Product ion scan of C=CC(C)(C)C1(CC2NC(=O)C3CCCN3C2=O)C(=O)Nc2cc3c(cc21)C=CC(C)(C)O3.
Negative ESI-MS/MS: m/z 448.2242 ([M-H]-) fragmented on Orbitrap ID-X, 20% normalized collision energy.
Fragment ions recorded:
448.2221(100)
379.1510(39)
152.0587(12)
61.9879(11)
167.0454(9)
282.1484(7)
